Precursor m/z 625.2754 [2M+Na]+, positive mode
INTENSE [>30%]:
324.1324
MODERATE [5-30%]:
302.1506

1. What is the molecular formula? C16H19N3O3
2. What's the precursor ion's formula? C32H38N6NaO6+
3. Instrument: Bruker timsTOF Pro 2
4. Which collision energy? 20 eV
5. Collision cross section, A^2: 251.4
